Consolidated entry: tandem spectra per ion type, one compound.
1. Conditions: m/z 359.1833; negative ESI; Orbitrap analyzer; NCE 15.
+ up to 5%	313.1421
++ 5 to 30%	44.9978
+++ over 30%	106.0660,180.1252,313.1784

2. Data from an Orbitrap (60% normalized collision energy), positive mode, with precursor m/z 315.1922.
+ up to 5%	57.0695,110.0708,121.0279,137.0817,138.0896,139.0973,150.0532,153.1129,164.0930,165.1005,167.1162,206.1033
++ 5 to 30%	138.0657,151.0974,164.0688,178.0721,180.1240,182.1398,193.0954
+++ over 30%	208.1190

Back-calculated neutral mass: 314.1851 from 359.1833 as [M+HCOO]-, 314.1849 from 315.1922 as [M+H]+.
{"formula": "C16H22N6O", "fragments": "from the [M+H]+ precursor, 208.1190 C9H14N5O+, 193.0954 C8H11N5O+, 180.1240 C8H14N5+, 164.0688 C7H8N4O+, 151.0974 C7H11N4+", "smiles": "Cc1ccccc1NC(=O)Nc1cnc(N(C)C)nc1N(C)C"}
